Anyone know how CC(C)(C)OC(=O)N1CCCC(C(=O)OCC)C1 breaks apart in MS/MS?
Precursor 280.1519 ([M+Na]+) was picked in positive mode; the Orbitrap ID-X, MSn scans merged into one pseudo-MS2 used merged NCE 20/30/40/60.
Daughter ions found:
MZ | INTENSITY
:--- | :---
91.0540 | 43
180.0995 | 929
202.0516 | 59
224.0895 | 1000
280.1523 | 262
